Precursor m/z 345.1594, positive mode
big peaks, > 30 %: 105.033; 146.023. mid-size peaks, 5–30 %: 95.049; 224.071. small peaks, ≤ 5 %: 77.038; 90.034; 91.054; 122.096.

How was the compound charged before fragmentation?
[M+H]+
Neutral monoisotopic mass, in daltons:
344.1525
Candidate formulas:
C22H20N2O2 (-1.0 ppm), C13H22FN6O2P (-1.4 ppm), C15H17FN8O (+3.5 ppm), C16H31Cl2FS (+4.0 ppm); 32 CHNOPSFCl formulas within 5 ppm
From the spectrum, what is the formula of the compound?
C22H20N2O2
Which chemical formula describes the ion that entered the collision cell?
C22H21N2O2+
Which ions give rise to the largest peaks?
224.071 C14H10NO2+; 146.023 C8H4NO2+; 105.033 C7H5O+
Output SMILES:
Cc1cccc(C)c1NC(=O)c1ccccc1NC(=O)c1ccccc1
Which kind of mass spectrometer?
Orbitrap ID-X
Collision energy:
NCE 60
